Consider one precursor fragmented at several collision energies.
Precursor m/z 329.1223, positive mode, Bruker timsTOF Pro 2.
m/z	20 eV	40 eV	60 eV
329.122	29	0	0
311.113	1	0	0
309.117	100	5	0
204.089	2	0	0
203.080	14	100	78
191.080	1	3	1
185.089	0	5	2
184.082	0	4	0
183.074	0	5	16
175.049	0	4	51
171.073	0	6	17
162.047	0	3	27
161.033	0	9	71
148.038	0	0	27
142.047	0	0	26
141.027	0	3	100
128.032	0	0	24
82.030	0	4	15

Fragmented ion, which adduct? [M+H]+. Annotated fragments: 309.117 C14H15F2N4O2+; 203.080 C9H10F3N2+; 171.073 C8H9F2N2+; 161.033 C6H4F3N2+. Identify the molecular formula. C14H15F3N4O2. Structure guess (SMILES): O=C(Cn1nc(C(F)(F)F)c2c1CCCC2)NCc1ccno1.
